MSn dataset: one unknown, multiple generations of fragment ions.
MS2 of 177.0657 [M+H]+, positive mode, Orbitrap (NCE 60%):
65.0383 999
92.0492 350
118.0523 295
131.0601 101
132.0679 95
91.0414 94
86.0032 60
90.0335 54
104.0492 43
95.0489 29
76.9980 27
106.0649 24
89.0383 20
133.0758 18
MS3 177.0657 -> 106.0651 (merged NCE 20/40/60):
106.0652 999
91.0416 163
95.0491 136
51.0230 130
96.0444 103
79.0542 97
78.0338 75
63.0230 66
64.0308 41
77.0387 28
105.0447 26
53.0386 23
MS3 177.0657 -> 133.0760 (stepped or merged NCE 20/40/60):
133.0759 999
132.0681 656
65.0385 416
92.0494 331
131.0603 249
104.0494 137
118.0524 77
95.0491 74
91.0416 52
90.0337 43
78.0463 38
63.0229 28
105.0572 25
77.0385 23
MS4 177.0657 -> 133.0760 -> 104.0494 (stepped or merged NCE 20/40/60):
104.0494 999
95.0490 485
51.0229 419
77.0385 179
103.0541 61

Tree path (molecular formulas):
C9H9N2O2+ -(CO2)-> C8H9N2+ -(CH3N)-> C7H6N+
Which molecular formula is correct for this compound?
C9H8N2O2
Inferred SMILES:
Cn1nc2ccccc2c1C(=O)O
